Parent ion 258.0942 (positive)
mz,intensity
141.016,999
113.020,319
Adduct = [M+H]+
Formula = C12H13F2NO3
Fragments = 141.016 C7H3F2O+, 113.020 C6H3F2+
Smiles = C(CC)N(CC(=O)O)C(=O)c1cccc(F)c1F
Instrument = Bruker timsTOF Pro 2
Collision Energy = 40 eV
Ccs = 149.8
